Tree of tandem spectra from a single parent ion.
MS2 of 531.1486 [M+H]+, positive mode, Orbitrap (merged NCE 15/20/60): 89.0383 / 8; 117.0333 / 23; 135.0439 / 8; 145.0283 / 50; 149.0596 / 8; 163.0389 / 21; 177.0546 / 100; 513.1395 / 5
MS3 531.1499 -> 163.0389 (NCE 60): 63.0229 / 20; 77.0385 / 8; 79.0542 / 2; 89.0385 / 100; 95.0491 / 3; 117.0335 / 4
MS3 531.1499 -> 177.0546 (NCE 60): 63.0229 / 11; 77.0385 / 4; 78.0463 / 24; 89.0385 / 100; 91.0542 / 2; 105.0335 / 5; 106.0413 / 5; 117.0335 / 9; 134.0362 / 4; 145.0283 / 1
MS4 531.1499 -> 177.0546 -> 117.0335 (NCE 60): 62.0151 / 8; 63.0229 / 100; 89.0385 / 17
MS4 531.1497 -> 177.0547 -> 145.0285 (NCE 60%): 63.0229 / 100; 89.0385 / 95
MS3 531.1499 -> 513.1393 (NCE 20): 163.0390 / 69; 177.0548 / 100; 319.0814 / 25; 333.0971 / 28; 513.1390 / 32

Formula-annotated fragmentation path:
C26H27O12+ -(C17H20O9)-> C9H7O3+
C26H27O12+ -(C16H18O9)-> C10H9O3+ -(C2H4O2)-> C8H5O+
C26H27O12+ -(C16H18O9)-> C10H9O3+ -(CH4O)-> C9H5O2+
C26H27O12+ -(H2O)-> C26H25O11+
Formula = C26H26O12
Class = Organic oxygen compounds > Organooxygen compounds > Alcohols and polyols
Smiles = C1(OC(=O)C=Cc2ccc(O)c(O)c2)CC(O)(C(=O)O)CC(O)C1OC(=O)C=Cc1ccc(OC)c(O)c1
